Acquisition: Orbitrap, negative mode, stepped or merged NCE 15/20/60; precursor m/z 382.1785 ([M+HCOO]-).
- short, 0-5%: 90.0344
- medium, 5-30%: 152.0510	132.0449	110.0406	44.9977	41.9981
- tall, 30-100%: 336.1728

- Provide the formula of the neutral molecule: C17H24FN3O3
- Putative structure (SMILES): CCC(CO)N1CCN(C(=O)c2cc(NC(C)=O)ccc2F)CC1
